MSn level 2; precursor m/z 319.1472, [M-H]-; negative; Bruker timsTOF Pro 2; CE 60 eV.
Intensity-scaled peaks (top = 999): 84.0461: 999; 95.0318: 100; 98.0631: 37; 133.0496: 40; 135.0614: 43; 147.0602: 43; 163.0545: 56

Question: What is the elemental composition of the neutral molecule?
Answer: C17H21FN2O3
Question: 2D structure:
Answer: N(C)C(=O)C1(C(=O)NCC2CCOC2c2ccc(F)cc2)CC1
